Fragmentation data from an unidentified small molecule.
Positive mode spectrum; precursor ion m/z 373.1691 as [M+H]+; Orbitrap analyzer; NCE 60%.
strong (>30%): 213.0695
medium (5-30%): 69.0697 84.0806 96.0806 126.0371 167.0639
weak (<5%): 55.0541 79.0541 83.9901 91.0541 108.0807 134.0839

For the [M+H]+ case the neutral comes to 373.1691 - 1.0073 = 372.1618 Da.
Of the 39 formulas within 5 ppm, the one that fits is C19H24N4O2S (-0.5 ppm, RDBE 10).
Proposed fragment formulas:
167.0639 C8H11N2S+, loss of C11H14N2O2
134.0839 C8H10N2+, loss of C11H15N2O2S
84.0806 C5H10N+, loss of C14H15N3O2S; tetrahydropyridinium (piperidine type)
83.9901 C3H2NS+, loss of C16H23N3O2
79.0541 C6H7+, loss of C13H18N4O2S
69.0697 C5H9+, loss of C14H16N4O2S
Give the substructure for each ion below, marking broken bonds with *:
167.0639 *c1csc(N2CCCCC2)n1
84.0806 *N1CCCCC1
83.9901 *c1csc(*)n1
79.0541 *c1ccccc1
The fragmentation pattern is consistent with C(N)(=O)C(NC(=O)c1csc(N2CCCCC2)n1)C(C)c1ccccc1, formula C19H24N4O2S.
